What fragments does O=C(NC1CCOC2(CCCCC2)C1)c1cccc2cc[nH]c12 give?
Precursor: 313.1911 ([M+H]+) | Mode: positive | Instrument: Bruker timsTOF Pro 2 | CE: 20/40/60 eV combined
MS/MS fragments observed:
strong (>30%): 144.0449 116.0499 217.0976
medium (5-30%): 313.1914 153.1278 135.1173 93.0701 161.0711 79.0546 89.0388 187.0870
weak (<5%): 107.0860
Collision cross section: 175.0
